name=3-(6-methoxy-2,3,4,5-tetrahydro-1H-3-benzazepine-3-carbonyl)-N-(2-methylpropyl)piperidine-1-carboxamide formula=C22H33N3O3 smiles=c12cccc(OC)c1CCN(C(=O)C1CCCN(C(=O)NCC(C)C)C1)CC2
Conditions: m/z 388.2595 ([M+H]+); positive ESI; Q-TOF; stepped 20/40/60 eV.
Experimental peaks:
strong: [161.0966	204.1027	315.1710	388.2603]
medium: [84.0817	178.1235	211.1448	289.1918]
CCS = 194.6
